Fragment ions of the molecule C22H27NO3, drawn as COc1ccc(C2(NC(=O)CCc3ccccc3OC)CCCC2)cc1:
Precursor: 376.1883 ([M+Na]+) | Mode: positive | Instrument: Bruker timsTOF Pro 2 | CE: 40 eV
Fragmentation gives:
intense, over 30%: 121.065; 175.112; 202.085 | moderate, 5 to 30%: 376.195 | faint, up to 5%: 203.079
Ion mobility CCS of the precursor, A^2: 183.2
